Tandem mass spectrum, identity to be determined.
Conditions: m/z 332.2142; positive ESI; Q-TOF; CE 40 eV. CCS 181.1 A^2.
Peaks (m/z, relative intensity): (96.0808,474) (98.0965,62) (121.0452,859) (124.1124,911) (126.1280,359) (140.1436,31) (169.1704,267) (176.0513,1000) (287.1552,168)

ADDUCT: [M+H]+
FORMULA: C19H26FN3O
RDBE: 8
SMILES: CN(C)CCC1CCN(Cc2ncc(-c3cccc(F)c3)o2)CC1
